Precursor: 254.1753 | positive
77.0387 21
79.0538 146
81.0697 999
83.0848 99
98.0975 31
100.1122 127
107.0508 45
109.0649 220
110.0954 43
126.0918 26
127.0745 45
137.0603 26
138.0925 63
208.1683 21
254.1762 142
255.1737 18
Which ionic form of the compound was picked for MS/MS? [M+H]+. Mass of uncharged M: 253.1678. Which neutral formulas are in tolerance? C14H23NO3 (+0.9 ppm), C12H25F2NS (+1.8 ppm), C7H23N7OS (-1.8 ppm), C11H24FNO4 (-3.6 ppm); 8 CHNOPSFCl formulas within 10 ppm. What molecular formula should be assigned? C14H23NO3. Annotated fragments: 138.0925 C8H12NO+; 127.0745 C7H11O2+; 109.0649 C7H9O+; 107.0508 C7H7O+; 100.1122 C6H14N+; 83.0848 C6H11+; 81.0697 C6H9+; 79.0538 C6H7+. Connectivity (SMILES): C1CC(C(=O)O)CCC1C(=O)N1CC(C)CC1C. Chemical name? (1r,4r)-4-(2,4-dimethylpyrrolidine-1-carbonyl)cyclohexane-1-carboxylic acid. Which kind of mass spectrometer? Bruker timsTOF Pro 2. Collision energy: 40 eV. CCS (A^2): 161.4.
